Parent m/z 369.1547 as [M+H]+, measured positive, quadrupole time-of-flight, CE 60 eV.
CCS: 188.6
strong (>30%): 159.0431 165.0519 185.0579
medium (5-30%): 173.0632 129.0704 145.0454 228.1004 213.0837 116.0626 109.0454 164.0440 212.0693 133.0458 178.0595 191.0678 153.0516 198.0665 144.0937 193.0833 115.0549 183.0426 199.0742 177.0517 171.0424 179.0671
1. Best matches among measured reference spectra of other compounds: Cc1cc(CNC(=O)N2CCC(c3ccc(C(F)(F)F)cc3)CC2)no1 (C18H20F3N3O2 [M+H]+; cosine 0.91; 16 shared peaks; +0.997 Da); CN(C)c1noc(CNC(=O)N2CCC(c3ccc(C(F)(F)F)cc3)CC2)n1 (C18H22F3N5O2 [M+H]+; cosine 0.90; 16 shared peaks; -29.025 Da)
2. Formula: C17H19F3N4O2
3. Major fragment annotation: 228.1004 C12H13F3N+; 212.0693 C11H9F3N+; 185.0579 C10H8F3+; 183.0426 C10H6F3+; 129.0704 C10H9+
4. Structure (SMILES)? C(F)(F)(F)c1ccc(C2(C)CCN(C(=O)NCc3nonc3C)C2)cc1
